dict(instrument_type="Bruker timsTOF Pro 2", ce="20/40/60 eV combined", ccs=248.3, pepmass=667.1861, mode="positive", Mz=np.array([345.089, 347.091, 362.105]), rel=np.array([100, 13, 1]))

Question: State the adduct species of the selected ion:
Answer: [2M+Na]+
Question: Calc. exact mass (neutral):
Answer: 322.0987
Question: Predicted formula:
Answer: C15H18N2O4S
